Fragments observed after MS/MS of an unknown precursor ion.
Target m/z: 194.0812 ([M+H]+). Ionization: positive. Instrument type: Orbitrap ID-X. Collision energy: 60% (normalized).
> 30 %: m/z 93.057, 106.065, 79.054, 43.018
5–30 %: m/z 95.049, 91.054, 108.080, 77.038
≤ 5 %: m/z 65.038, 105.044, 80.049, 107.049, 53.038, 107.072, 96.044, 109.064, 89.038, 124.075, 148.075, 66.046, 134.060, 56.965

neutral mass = 193.0739
precursor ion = C10H12NO3+
fragments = 106.065 C7H8N+; 95.049 C6H7O+; 93.057 C6H7N+; 79.054 C6H7+; 43.018 C2H3O+
formula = C10H11NO3
smiles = CC(=O)Nc1ccc(C)c(C(=O)O)c1
name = 5-acetamido-2-methylbenzoic acid
